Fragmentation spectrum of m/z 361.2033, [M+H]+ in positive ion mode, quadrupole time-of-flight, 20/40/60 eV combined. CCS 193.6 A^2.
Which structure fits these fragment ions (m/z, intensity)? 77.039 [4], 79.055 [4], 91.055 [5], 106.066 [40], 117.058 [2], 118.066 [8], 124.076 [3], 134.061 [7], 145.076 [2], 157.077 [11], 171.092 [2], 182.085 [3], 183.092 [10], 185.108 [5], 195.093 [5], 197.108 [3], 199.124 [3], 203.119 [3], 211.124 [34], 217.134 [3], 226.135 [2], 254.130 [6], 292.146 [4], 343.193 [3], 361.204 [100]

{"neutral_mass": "360.1950", "precursor_ion": "C22H25N4O+", "fragments": "211.124 C14H15N2+, 183.092 C12H11N2+, 157.077 C10H9N2+, 118.066 C8H8N+, 106.066 C7H8N+", "diagnostic_ions": "77.039 = phenyl", "formula": "C22H24N4O", "rdbe": "13", "groups": "amide; benzene ring; pyridine; piperidine; imidazole", "smiles": "CCc1ccnc(C(=O)N2CCCCC2c2nc(-c3ccccc3)c[nH]2)c1"}
